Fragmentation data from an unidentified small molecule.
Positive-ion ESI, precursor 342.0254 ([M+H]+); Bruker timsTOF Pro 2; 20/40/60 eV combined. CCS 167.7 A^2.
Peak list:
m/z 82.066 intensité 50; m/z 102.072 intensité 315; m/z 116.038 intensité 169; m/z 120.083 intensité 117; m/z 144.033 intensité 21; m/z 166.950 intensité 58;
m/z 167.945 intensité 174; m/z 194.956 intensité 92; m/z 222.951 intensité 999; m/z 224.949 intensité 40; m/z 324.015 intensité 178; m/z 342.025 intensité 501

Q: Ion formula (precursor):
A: C13H14BrFN3O2+
Q: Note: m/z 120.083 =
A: C5H11FNO+
Q: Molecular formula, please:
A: C13H13BrFN3O2
Q: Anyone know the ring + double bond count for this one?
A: 8
Q: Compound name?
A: [(2S,4S)-1-(5-bromo-1H-indazole-3-carbonyl)-4-fluoropyrrolidin-2-yl]methanol
Q: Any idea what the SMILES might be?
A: O=C(c1n[nH]c2ccc(Br)cc12)N1CC(F)CC1CO
